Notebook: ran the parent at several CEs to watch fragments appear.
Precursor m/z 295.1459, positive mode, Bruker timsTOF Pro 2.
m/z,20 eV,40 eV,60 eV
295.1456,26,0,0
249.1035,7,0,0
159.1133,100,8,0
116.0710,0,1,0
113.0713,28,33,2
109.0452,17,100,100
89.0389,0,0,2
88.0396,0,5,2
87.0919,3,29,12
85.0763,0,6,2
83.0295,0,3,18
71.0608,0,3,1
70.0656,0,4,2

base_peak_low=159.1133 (C7H15N2O2+); base_peak_high=109.0452 (C7H6F+)
1. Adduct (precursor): [M+H]+
2. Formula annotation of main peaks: 159.1133 C7H15N2O2+, 113.0713 C5H9N2O+, 109.0452 C7H6F+, 87.0919 C4H11N2+
3. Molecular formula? C15H19FN2O3
4. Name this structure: ethyl 4-[2-(2-fluorophenyl)acetyl]piperazine-1-carboxylate
5. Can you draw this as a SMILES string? O=C(OCC)N1CCN(C(=O)Cc2ccccc2F)CC1
